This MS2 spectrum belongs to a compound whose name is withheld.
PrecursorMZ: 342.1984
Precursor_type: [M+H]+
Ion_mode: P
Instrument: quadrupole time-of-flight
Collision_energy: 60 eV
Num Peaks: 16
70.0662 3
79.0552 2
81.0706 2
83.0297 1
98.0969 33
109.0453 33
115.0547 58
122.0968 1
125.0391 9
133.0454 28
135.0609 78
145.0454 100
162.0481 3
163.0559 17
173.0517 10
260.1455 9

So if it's [M+H]+, the molecule itself is 342.1984 - 1.0073 = 341.1911 Da.
Searched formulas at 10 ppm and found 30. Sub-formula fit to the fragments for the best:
C17H25F2N3O2 -1.1 ppm, 66%
C20H24FN3O +2.3 ppm, 99%
C18H29FNO2P -2.6 ppm, 66%
C13H21F2N9 +6.8 ppm, 86%
Assigned: C20H24FN3O; ppm error +2.3; rings + double bonds 10.
Fragment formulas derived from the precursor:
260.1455 C16H19FNO+, loss of C4H6N2
163.0559 C10H8FO+, loss of C10H17N3
145.0454 C10H6F+, loss of C10H19N3O
135.0609 C9H8F+, loss of C11H17N3O
133.0454 C9H6F+, loss of C11H19N3O
125.0391 C10H5+, loss of C10H20FN3O
115.0547 C9H7+, loss of C11H18FN3O
109.0453 C7H6F+, loss of C13H19N3O; fluorobenzyl
98.0969 C6H12N+, loss of C14H13FN2O
Structural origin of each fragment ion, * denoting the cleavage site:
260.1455 *CC1CCCCN1C(=O)C1CC1c1ccccc1F
163.0559 *C(=O)C1CC1c1ccccc1F
135.0609 *C1CC1c1ccccc1F
133.0454 *C1CC1c1ccccc1F
Annotation: Cc1cnn(CC2CCCCN2C(=O)C2CC2c2ccccc2F)c1, C20H24FN3O
